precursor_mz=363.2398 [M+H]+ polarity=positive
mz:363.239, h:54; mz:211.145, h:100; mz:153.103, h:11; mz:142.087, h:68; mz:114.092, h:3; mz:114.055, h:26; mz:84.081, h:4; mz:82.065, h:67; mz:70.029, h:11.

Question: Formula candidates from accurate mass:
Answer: C19H30N4O3 (+2.0 ppm), C18H34O7 (+5.7 ppm), C16H34N4O3S (-7.3 ppm), C16H31F5N2O (-8.6 ppm); 23 CHNOPSFCl formulas within 10 ppm
Question: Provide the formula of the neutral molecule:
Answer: C19H30N4O3
Question: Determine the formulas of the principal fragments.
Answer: 211.145 C11H19N2O2+, 142.087 C7H12NO2+, 82.065 C5H8N+
Question: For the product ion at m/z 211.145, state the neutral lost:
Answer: C8H12N2O
Question: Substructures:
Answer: amide, tertiary amine, pyridine, morpholine, pyrrolidine
Question: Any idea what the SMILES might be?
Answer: CN(C)Cc1cc(OC2CCN(CCC(=O)N3CCOCC3)C2)ccn1
Question: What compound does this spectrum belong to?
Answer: 3-[3-({2-[(dimethylamino)methyl]pyridin-4-yl}oxy)pyrrolidin-1-yl]-1-(morpholin-4-yl)propan-1-one
Question: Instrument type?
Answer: Bruker timsTOF Pro 2
Question: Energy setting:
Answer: 20/40/60 eV combined
Question: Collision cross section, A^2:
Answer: 183.3
